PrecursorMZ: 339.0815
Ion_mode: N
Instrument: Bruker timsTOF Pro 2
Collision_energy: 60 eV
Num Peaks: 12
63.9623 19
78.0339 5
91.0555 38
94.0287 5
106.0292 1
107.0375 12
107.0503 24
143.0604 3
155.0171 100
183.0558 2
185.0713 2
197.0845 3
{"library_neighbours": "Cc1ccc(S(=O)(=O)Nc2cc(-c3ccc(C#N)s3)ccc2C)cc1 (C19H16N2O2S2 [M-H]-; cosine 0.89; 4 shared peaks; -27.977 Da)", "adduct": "[M-H]-", "neutral_mass": "340.0882", "formula": "C18H16N2O3S", "fragments": "155.0171 C7H7O2S-, 107.0375 C6H5NO-, 91.0555 C7H7-, 78.0339 C5H4N-, 63.9623 O2S-", "name": "3-methyl-N-[4-(pyridin-4-yloxy)phenyl]benzene-1-sulfonamide", "smiles": "Cc1cccc(S(=O)(=O)Nc2ccc(Oc3ccncc3)cc2)c1"}
